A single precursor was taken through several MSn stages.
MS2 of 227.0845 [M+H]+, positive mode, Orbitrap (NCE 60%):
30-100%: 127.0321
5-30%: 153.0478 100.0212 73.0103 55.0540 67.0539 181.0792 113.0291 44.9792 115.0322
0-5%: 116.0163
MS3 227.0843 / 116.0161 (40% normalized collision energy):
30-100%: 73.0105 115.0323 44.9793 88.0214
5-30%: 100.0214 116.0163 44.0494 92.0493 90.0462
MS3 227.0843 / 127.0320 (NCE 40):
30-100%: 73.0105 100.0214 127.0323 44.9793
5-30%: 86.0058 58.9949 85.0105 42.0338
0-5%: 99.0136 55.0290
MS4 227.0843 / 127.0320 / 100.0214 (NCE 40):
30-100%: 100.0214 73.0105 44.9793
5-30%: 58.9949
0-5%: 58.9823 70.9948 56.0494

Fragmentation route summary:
C10H15N2O2S+, minus C5H8O2 gives C5H7N2S+, minus CHN gives C4H6NS+
Formula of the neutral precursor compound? C10H14N2O2S
Can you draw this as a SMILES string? Cc1csc(N2CCC(C(=O)O)CC2)n1
